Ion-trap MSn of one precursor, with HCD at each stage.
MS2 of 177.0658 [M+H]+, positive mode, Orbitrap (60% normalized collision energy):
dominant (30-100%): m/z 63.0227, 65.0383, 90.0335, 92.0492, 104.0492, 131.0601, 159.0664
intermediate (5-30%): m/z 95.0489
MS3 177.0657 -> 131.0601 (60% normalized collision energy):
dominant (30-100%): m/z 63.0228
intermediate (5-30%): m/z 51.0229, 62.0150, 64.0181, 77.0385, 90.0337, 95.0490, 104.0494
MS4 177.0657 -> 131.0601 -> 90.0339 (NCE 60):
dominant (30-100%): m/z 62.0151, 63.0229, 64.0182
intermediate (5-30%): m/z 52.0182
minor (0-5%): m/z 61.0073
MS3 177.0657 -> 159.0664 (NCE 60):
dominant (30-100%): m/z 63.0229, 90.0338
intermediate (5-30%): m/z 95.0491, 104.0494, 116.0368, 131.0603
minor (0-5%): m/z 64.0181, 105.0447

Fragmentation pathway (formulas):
C9H9N2O2+ -(CH2O2)-> C8H7N2+ -(C2H3N)-> C6H4N+
Q: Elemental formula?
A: C9H8N2O2
Q: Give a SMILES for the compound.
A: Cn1cnc2cccc(C(=O)O)c21
